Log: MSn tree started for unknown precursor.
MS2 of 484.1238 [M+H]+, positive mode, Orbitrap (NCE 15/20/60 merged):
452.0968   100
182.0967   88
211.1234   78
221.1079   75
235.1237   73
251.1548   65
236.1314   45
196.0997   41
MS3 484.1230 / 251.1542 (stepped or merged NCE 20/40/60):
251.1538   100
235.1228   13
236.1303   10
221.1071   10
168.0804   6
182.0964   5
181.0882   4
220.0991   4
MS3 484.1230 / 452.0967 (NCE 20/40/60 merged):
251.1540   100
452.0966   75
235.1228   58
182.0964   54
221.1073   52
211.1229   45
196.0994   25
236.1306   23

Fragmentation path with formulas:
C24H27BrN3O3+, minus C7H8BrNO3 gives C17H19N2+
C24H27BrN3O3+, minus CH4O gives C23H23BrN3O2+
FORMULA	C24H26BrN3O3
CLASS	Quinolines and derivatives / Indoloquinolines
NAME	nicergoline
SMILES	COC12CC(COC(=O)c3cncc(Br)c3)CN(C)C1Cc1cn(C)c3cccc2c13
